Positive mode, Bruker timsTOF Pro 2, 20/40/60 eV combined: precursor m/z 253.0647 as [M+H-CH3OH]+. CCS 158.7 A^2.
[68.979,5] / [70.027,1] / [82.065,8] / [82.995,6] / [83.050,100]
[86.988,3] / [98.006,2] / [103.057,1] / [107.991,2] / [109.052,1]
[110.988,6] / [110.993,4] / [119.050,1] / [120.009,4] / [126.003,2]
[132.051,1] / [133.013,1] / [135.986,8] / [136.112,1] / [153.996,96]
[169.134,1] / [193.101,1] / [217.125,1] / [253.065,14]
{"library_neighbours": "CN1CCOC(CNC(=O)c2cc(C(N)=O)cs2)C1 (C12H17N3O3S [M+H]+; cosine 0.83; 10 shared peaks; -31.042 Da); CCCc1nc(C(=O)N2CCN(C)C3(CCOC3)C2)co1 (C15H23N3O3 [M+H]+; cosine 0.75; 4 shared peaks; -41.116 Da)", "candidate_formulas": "C12H16N2O4S (+2.0 ppm), C9H17FN2O5S (-2.1 ppm), C15H15F3S (-3.6 ppm); 43 CHNOPSFCl formulas within 10 ppm", "formula": "C12H16N2O4S", "fragments": "153.996 C6H4NO2S+; 135.986 C6H2NOS+; 83.050 C5H7O+; 82.995 C4H3S+; 82.065 C5H8N+", "smiles": "COC1(CNC(=O)c2cc(C(N)=O)cs2)CCOC1", "name": "N2-[(3-methoxyoxolan-3-yl)methyl]thiophene-2,4-dicarboxamide"}
